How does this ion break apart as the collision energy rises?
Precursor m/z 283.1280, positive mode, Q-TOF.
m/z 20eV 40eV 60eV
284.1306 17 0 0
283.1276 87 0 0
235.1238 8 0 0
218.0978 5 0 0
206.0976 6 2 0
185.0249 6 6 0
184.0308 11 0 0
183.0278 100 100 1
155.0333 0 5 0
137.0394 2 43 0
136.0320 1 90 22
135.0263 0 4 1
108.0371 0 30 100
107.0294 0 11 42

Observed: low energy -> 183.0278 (C9H8FOS+) base peak; high energy -> 108.0371 (C7H5F+) base peak.
{"adduct": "[M+H]+", "fragments": "183.0278 C9H8FOS+; 137.0394 C8H6FO+; 136.0320 C8H5FO+; 108.0371 C7H5F+; 107.0294 C7H4F+", "formula": "C14H19FN2OS", "smiles": "CSCc1cc(C(=O)N2CCC(CN)C2)ccc1F"}
